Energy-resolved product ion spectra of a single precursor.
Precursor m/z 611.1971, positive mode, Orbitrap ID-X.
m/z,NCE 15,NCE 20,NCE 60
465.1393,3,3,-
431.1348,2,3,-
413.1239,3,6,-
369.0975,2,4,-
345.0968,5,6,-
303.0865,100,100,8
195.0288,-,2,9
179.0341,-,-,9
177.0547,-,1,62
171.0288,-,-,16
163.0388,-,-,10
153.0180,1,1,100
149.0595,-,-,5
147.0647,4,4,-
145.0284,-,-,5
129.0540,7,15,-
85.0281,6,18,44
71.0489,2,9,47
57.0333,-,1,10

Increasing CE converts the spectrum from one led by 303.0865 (C16H15O6+) to one led by 153.0180 (C7H5O4+).
- Adduct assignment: [M+H]+
- Proposed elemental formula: C28H34O15
- Predicted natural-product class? Shikimates and Phenylpropanoids > Flavonoids
- In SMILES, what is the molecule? c1cc(C2CC(=O)c3c(O)cc(OC4OC(COC5OC(C)C(O)C(O)C5O)C(O)C(O)C4O)cc3O2)cc(O)c1OC
- State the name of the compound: hesperidin
- List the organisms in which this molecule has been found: Citrus reticulata, Citrus deliciosa, Citrus unshiu, among others
